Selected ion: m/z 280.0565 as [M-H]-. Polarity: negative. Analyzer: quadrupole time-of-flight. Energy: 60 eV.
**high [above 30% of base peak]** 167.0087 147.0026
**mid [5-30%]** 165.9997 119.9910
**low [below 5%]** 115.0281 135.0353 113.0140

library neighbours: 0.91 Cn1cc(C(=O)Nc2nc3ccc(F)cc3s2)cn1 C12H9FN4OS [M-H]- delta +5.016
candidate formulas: C12H9F6N (-0.5 ppm), C12H12FN3O2S (+1.2 ppm), C11H14ClF2NO3 (+2.7 ppm), C12H7N7O2 (-8.3 ppm), C10H11F4N3S (+9.9 ppm); 39 CHNOPSFCl formulas within 10 ppm
formula: C12H12FN3O2S
fragments: 167.0087 C7H4FN2S-, 165.9997 C7H3FN2S-, 147.0026 C7H3N2S-
name: 3-acetamido-N-(6-fluoro-1,3-benzothiazol-2-yl)propanamide
smiles: CC(=O)NCCC(=O)Nc1nc2ccc(F)cc2s1
